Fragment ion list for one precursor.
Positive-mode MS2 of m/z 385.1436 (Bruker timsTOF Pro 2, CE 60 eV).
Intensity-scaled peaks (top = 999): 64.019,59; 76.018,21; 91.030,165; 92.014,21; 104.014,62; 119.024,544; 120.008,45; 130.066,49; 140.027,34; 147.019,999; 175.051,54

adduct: [M+H]+
formula: C20H21ClN4O2
smiles: CCc1noc2ncc(C(=O)N3CCCN(c4ccccc4Cl)CC3)cc12
